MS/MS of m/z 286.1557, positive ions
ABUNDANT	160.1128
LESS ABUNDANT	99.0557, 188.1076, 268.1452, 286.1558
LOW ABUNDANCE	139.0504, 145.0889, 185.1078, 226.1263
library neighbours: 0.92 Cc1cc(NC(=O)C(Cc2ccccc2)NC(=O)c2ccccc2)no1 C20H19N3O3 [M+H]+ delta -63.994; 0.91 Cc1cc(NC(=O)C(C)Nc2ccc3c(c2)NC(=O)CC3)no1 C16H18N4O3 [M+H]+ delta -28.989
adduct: [M+H]+
formula: C16H19N3O2
fragments: 268.1452 C16H18N3O+, 188.1076 C12H14NO+, 185.1078 C12H13N2+, 160.1128 C11H14N+, 99.0557 C4H7N2O+
smiles: Cc1cc(NC(=O)CNc2cccc3c2CCCC3)no1
instrument: Bruker timsTOF Pro 2
collision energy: 20 eV
ccs: 171.2
